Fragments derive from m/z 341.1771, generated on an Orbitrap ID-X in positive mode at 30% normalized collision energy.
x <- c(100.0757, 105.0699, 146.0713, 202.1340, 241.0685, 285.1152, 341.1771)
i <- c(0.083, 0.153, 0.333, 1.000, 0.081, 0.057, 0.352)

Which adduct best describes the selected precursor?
[M+H]+
Formula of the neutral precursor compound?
C19H21FN4O
Name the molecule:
2-FLUORO-N-{2-[3-(2-METHYLPROPYL)-3H-IMIDAZO[4,5-B]PYRIDIN-2-YL]ETHYL}BENZAMIDE
Connectivity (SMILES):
c12cccnc1n(CC(C)C)c(CCNC(=O)c1ccccc1F)n2
